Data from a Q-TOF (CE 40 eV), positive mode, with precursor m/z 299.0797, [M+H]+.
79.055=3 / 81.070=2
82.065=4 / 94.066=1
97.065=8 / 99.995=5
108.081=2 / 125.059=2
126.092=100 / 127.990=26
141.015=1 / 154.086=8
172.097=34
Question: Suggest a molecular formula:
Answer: C13H15ClN2O4
Question: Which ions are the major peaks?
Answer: 172.097 C8H14NO3+, 127.990 C5H3ClNO+, 126.092 C7H12NO+
Question: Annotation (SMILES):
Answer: OC(=O)C12CCOCC1CN(C(=O)c1cc(Cl)c[nH]1)C2
Question: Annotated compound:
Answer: (3aS,7aS)-2-(4-chloro-1H-pyrrole-2-carbonyl)-octahydropyrano[3,4-c]pyrrole-7a-carboxylic acid
